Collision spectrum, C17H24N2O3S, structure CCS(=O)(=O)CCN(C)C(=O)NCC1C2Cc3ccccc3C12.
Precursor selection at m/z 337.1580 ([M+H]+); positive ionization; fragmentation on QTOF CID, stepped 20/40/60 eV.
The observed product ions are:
81.0011 : 6.4 CH5O2S+ | 109.0322 : 9.1 C3H9O2S+ | 115.0547 : 4.1 C9H7+ | 121.0324 : 4.9 C4H9O2S+ | 127.0545 : 4.3 C10H7+ | 128.0625 : 23.9 C10H8+ | 141.0704 : 2.5 C11H9+ | 143.0860 : 23.2 C11H11+ | 152.0743 : 100.0 C5H14NO2S+ | 158.0968 : 16.5 C11H12N+ | 178.0538 : 15.0 C6H12NO3S+ | 186.0918 : 11.3 C12H12NO+ | 207.0800 : 3.5 C7H15N2O3S+ | 337.1590 : 3.8 C17H25N2O3S+
Collision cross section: 253.7
